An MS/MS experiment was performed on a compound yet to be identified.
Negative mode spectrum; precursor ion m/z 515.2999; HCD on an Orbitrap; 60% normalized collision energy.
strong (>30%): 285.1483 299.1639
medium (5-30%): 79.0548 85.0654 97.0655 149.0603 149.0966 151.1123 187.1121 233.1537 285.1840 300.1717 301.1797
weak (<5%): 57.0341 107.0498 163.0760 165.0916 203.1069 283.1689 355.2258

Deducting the [M-H]- adduct from the precursor gives 515.2999 + 1.0073 = 516.3072 Da.
Candidate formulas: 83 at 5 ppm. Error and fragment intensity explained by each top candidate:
C31H45FO3S -0.3 ppm, 100%
C26H40N6O5 +2.2 ppm, 100%
C30H44O7 -3.0 ppm, 100%
Parsimony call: C30H44O7 (-3.0 ppm, RDBE 9) beats C26H40N6O5, which covers the fragments equally but needs more heteroatom kinds.
My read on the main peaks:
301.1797 C19H25O3-, loss of C11H18O4
299.1639 C19H23O3-, loss of C11H20O4
285.1840 C19H25O2-, loss of C11H18O5
285.1483 C18H21O3-, loss of C12H22O4
151.1123 C10H15O-, loss of C20H28O6
149.0966 C10H13O-, loss of C20H30O6
149.0603 C9H9O2-, loss of C21H34O5
85.0654 C5H9O-, loss of C25H34O6
79.0548 C6H7-, loss of C24H36O7
Bond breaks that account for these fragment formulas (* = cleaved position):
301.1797 *C1(C)CC(=O)C2=C(C(O)CC3C(C)(C)C(=O)CCC23C)C1(*)C
299.1639 *C1(C)CC(=O)C2=C(C(O)CC3C(C)(C)C(=O)CCC23C)C1(*)C
151.1123 *CC1C(*)(C)CCC(=O)C1(C)C
149.0966 *CC1C(*)(C)CCC(=O)C1(C)C
Classification: Prenol lipids / Triterpenoids
Answer: Ganoderic acid A; C30H44O7; CC(CC(=O)CC(C)C1CC(O)C2(C)C3=C(C(=O)CC12C)C1(C)CCC(=O)C(C)(C)C1CC3O)C(=O)O
